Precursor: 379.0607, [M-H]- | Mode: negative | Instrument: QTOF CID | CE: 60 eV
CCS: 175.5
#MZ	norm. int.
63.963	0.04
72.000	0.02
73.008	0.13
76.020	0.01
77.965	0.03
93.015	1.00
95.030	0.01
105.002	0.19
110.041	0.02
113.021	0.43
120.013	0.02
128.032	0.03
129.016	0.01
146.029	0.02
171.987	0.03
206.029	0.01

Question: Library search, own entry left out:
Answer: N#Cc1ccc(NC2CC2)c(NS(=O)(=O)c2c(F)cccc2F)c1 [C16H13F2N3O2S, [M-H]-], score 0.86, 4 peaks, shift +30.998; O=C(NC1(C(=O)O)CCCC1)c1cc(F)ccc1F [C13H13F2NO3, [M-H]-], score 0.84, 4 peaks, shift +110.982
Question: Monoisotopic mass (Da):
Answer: 380.0676
Question: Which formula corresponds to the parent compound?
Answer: C14H18F2N2O4S2
Question: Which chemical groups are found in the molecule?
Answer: sulfonamide; benzene ring; piperidine; aryl fluoride
Question: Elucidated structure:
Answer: O=S(=O)(NC1CCCN(S(=O)(=O)C2CC2)C1)c1c(F)cccc1F
Question: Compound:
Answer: N-[(3R)-1-(cyclopropanesulfonyl)piperidin-3-yl]-2,6-difluorobenzene-1-sulfonamide
